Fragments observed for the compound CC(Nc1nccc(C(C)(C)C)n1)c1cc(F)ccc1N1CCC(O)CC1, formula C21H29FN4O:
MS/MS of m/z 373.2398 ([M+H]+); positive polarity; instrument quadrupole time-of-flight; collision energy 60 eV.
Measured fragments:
MODERATE (5 to 30%): 138.0721 / 174.0723 / 175.0793 / 176.0874 / 188.0878 / 189.0953 / 202.1035
INTENSE (over 30%): 135.0485 / 136.0560 / 148.0568 / 149.0642 / 150.0720 / 162.0722 / 163.0796 / 178.1033 / 204.1189
CCS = 191.1
